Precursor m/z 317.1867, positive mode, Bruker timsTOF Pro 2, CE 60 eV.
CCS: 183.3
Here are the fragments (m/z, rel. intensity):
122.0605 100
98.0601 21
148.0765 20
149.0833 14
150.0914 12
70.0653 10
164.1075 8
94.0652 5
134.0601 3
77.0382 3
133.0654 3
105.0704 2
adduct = [M+H]+
candidate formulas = C9H26FN6O3P (+2.0 ppm), C18H24N2O3 (+2.3 ppm), C15H28ClF3O (+4.3 ppm), C14H28F3O2P (+4.8 ppm); 24 CHNOPSFCl formulas within 10 ppm
formula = C18H24N2O3
smiles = CC(C)Oc1ccc2c(c1)CCCN2C(=O)C1CCCC(=O)N1
